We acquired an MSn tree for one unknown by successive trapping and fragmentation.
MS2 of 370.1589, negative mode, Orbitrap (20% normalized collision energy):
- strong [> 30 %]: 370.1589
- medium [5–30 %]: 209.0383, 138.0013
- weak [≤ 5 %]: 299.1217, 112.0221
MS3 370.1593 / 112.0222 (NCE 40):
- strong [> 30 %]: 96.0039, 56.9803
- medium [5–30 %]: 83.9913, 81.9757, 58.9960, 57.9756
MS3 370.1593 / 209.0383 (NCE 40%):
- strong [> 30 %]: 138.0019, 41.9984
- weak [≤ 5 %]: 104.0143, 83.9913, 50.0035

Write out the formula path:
C20H24N3O2S-, minus C15H18N2O2 gives C5H6NS-
C20H24N3O2S-, minus C11H15N gives C9H9N2O2S-
Q: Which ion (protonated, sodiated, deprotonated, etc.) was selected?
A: [M-H]-
Q: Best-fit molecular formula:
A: C20H25N3O2S
Q: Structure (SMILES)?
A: CCNC(=O)c1cc(NC(=O)N2CCCC2c2cccc(C)c2)c(C)s1
